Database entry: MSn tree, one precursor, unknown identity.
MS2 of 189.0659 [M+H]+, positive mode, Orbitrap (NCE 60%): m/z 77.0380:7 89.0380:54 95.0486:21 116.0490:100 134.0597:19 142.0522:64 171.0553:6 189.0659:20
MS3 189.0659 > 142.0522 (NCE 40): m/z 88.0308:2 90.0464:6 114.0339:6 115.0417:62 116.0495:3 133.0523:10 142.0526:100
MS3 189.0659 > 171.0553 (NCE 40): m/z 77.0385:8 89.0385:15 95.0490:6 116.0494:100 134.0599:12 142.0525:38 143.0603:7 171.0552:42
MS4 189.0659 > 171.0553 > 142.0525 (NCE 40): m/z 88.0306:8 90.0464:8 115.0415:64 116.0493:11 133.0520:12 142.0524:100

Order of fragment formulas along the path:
C10H9N2O2+ -(CH3O2)-> C9H6N2+
C10H9N2O2+ -(H2O)-> C10H7N2O+ -(CHO)-> C9H6N2+
formula	C10H8N2O2
smiles	O=C(O)c1ccn(-c2ccccc2)n1
